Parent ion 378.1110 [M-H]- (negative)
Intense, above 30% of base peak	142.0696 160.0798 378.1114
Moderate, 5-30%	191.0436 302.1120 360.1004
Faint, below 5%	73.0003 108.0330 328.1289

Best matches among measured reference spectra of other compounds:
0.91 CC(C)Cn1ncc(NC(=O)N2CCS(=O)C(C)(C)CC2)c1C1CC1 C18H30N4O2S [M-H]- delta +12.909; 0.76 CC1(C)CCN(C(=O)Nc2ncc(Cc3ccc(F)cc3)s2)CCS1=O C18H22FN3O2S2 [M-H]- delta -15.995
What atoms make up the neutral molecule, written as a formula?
C15H20F3N3O3S
Precursor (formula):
C15H19F3N3O3S-
Write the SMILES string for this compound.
CC1(C)CCN(C(=O)Nc2ccc(OCC(F)(F)F)nc2)CCS1=O
MS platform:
Bruker timsTOF Pro 2
Energy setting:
20 eV
CCS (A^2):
189.6
